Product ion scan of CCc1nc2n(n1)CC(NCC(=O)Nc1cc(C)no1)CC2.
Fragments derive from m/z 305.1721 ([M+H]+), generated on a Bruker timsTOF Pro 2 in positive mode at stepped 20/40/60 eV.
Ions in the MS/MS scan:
mz[82.0297]=4
mz[124.0876]=10
mz[150.1034]=50
mz[179.1302]=41
mz[206.1409]=7
mz[225.1365]=10
mz[250.1301]=3
mz[305.1726]=100
